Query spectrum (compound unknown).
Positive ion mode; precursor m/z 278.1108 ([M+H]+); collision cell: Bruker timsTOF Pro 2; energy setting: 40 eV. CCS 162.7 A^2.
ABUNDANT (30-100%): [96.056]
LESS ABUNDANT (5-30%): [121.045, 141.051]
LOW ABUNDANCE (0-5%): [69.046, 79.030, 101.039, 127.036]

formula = C14H13F2N3O
smiles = CC(CC(=O)Nc1cnccn1)c1ccc(F)cc1F
